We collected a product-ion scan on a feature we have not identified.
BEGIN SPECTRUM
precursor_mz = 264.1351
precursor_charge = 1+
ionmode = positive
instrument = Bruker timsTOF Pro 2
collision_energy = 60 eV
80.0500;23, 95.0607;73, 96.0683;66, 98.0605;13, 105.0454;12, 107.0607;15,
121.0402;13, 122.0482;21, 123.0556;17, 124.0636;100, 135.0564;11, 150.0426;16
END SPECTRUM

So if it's [M+H]+, the molecule itself is 264.1351 - 1.0073 = 263.1278 Da.
Q: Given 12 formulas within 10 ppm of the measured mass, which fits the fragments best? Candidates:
C10H18FN3O4 -1.2 ppm, 75%
C13H17N3O3 +3.2 ppm, 100%
C8H18ClN7O +6.4 ppm, 82%
C7H18N7O2P +7.1 ppm, 91%
best_formula=C13H17N3O3 ppm_error=+3.2 rdbe=7
Formulas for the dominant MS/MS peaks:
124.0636 C6H8N2O+, loss of C7H10NO2
122.0482 C6H6N2O+, loss of C7H12NO2
96.0683 C5H8N2+, loss of C8H10NO3
95.0607 C5H7N2+, loss of C8H11NO3
80.0500 C5H6N+, loss of C8H12N2O3
The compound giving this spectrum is (2R)-N-(6-methoxy-2-methylpyridin-3-yl)-6-oxopiperidine-2-carboxamide, C13H17N3O3, SMILES COc1ccc(NC(=O)C2CCCC(=O)N2)c(C)n1.
